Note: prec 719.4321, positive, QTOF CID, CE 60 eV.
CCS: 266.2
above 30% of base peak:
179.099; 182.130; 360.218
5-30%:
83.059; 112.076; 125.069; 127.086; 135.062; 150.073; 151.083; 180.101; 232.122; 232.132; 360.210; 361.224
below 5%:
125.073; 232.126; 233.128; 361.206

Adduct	[2M+H]+
Formula	C19H26FN5O
Fragments	127.086 C6H11N2O+, 125.069 C6H9N2O+, 112.076 C6H10NO+, 83.059 C4H7N2+
Smiles	CN1CCOC(CNC(c2cncc(F)c2)C2CC2)C1c1cncn1C
